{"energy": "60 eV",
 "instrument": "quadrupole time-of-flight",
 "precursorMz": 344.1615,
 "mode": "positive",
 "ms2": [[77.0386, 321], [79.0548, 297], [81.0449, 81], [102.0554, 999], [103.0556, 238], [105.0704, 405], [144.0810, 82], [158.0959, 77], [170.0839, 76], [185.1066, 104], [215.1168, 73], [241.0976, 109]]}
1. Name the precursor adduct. [M+H]+
2. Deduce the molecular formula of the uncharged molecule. C18H21N3O4
3. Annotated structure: COC(=O)N(C)CC(=O)Nc1cccnc1Oc1cccc(C)c1C
